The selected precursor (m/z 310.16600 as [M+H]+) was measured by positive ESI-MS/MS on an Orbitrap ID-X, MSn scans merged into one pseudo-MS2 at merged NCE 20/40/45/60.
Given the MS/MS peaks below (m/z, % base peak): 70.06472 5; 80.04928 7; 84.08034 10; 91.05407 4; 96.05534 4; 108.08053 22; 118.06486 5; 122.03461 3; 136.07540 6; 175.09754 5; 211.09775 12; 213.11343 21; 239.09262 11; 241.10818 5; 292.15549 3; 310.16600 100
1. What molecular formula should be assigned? C17H19N5O
2. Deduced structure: C1CCN(Cc2cc(=O)n3[nH]c(-c4cccc(C)c4)nc3n2)C1
3. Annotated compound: 2-(3-METHYLPHENYL)-5-[(PYRROLIDIN-1-YL)METHYL]-4H,7H-[1,2,4]TRIAZOLO[1,5-A]PYRIMIDIN-7-ONE
